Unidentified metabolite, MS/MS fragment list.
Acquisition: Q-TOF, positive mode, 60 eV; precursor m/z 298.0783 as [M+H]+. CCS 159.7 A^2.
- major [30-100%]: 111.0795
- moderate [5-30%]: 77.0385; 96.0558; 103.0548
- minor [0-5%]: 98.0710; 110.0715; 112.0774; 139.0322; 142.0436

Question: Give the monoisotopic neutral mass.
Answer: 297.0703
Question: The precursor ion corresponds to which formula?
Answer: C13H17ClN3OS+
Question: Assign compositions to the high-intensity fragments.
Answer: 110.0715 C5H8N3+, 103.0548 C8H7+, 96.0558 C4H6N3+, 77.0385 C6H5+
Question: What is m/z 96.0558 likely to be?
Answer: C4H6N3+
Question: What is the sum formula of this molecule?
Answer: C13H16ClN3OS
Question: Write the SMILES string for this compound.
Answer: Cc1nnc(CS(=O)C(C)c2ccccc2Cl)n1C
